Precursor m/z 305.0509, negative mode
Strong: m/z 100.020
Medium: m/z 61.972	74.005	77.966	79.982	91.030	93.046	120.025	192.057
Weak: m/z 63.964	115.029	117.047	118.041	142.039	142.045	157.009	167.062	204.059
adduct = [M-H]-
formula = C13H11FN4O2S
fragments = 120.025 C7H3FN-, 93.046 C5H5N2-, 91.030 C5H3N2-, 79.982 H2NO2S-, 77.966 NO2S-
smiles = N#Cc1ccc(CNc2ncccc2S(N)(=O)=O)c(F)c1
name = 2-{[(4-cyano-2-fluorophenyl)methyl]amino}pyridine-3-sulfonamide
instrument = Bruker timsTOF Pro 2
collision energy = 60 eV
ccs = 167.0
